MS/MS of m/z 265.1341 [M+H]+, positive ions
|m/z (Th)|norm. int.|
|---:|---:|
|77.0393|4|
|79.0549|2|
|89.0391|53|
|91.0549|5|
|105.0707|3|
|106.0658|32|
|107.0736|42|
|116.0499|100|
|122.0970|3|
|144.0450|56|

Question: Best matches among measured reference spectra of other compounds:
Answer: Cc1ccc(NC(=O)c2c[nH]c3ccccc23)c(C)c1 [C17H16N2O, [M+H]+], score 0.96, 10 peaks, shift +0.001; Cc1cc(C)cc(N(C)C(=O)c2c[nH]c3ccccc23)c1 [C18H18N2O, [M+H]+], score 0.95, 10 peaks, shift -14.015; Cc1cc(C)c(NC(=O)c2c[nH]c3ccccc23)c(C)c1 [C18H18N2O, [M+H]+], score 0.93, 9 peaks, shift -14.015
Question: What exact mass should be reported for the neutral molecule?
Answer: 264.1263
Question: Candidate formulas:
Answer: C17H16N2O (+2.1 ppm), C9H17F5N2O (+2.7 ppm), C16H21ClO (-4.8 ppm), C11H18F2N2O3 (-6.5 ppm); 14 CHNOPSFCl formulas within 10 ppm
Question: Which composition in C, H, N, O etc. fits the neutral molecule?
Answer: C17H16N2O
Question: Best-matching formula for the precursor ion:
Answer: C17H17N2O+
Question: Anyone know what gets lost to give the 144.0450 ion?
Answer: C8H11N
Question: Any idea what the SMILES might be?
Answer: Cc1cccc(C)c1NC(=O)c1c[nH]c2ccccc12
Question: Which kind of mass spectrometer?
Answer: Bruker timsTOF Pro 2
Question: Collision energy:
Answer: 60 eV
Question: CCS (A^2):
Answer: 160.9
